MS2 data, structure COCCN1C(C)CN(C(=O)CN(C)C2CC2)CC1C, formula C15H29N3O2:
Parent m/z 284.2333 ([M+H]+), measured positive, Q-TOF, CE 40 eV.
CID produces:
84.081	76
86.097	100
94.065	3
96.081	3
98.097	2
111.093	3
112.077	5
125.109	4
137.108	4
140.107	3
141.103	10
169.134	42
CCS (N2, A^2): 172.8
